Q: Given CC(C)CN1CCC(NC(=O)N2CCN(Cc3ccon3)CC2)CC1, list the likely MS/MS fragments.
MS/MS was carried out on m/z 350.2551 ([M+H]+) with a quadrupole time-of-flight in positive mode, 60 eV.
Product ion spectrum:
Mz 84.081 Int 100 <C5H10N+>
Mz 140.144 Int 47 <C9H18N+>
Mz 99.093 Int 42 <C5H11N2+>
Mz 183.150 Int 40 <C10H19N2O+>
Mz 127.087 Int 30 <C6H11N2O+>
Mz 82.066 Int 12 <C5H8N+>
Mz 125.072 Int 10 <C6H9N2O+>
Mz 98.097 Int 9 <C6H12N+>
Mz 70.066 Int 9 <C4H8N+>
Mz 138.128 Int 6 <C9H16N+>
Mz 125.121 Int 5 <C8H15N+>
Mz 155.119 Int 3 <C8H15N2O+>
Mz 86.097 Int 3 <C5H12N+>
Mz 83.061 Int 3 <C4H7N2+>
Ion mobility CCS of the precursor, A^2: 187.1
